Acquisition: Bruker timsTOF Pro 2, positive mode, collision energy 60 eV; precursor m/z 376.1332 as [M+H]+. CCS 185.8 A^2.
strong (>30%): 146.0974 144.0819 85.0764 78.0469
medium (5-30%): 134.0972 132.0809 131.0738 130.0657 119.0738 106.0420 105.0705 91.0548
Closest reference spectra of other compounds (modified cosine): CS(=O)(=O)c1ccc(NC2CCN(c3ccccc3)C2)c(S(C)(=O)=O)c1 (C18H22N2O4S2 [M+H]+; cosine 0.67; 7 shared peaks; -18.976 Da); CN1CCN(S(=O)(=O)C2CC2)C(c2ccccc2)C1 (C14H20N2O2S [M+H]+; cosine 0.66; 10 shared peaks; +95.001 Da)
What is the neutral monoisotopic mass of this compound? 375.1253
Formulas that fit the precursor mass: C18H21N3O4S (+1.7 ppm), C14H25F3NO3PS (+3.8 ppm), C16H18FN7OS (-4.9 ppm), C12H21ClF3N5O3 (-6.9 ppm), C15H23ClFN5OS (-9.8 ppm); 104 CHNOPSFCl formulas within 10 ppm
What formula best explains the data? C18H21N3O4S
Key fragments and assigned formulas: 146.0974 C10H12N+, 144.0819 C10H10N+, 131.0738 C9H9N+, 85.0764 C4H9N2+, 78.0469 C6H6+
Canonical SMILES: CN1CCN(S(=O)(=O)Cc2ccc([N+](=O)[O-])cc2)C(c2ccccc2)C1
